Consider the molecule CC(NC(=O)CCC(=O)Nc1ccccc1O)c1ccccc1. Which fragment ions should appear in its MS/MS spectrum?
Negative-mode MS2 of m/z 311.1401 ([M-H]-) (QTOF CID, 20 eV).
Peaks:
HIGH (>30%): [108.045]
MID (5-30%): [190.051	202.087	293.130	311.142]
LOW (<5%): [107.038]
CCS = 173.5
